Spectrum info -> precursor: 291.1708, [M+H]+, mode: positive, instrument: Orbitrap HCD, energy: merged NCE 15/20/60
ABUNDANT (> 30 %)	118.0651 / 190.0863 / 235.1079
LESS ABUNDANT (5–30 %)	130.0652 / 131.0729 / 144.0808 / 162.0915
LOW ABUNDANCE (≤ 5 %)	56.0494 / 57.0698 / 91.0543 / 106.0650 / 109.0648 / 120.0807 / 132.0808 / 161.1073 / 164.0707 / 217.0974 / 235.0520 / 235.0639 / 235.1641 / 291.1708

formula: C16H22N2O3
smiles: CC(C)(C)OC(=O)CN1C(=O)C(N)CCc2ccccc21
